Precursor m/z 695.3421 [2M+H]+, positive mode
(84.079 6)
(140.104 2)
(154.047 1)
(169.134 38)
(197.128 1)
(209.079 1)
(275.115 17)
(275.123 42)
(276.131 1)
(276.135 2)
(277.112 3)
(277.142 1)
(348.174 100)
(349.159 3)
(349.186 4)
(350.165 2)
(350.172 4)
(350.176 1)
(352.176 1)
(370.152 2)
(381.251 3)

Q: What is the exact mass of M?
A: 347.1667
Q: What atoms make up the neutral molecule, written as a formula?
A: C18H25N3O2S
Q: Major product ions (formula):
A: 348.174 C18H26N3O2S+; 169.134 C9H17N2O+; 84.079 C5H10N+
Q: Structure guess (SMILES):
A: CCNC(=O)C1(NCC(=O)N2CCSc3ccccc32)CCCC1
Q: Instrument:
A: Bruker timsTOF Pro 2
Q: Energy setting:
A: stepped 20/40/60 eV
Q: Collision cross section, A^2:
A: 257.4
